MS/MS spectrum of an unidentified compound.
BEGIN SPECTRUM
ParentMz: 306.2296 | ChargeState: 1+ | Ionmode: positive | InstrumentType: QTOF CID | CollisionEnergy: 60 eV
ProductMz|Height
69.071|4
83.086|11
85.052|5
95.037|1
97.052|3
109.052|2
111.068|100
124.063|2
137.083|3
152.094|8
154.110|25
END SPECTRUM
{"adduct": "[M+H]+", "fragments": "154.110 C6H12N5+, 152.094 C6H10N5+, 111.068 C4H7N4+, 85.052 C2H5N4+, 83.086 C6H11+", "formula": "C16H27N5O", "rdbe": "6", "smiles": "CC1CC(C(=O)N2CCN(c3nc[nH]n3)CC2)CC(C)(C)C1", "name": "1-(1H-1,2,4-triazol-3-yl)-4-(3,3,5-trimethylcyclohexanecarbonyl)piperazine"}
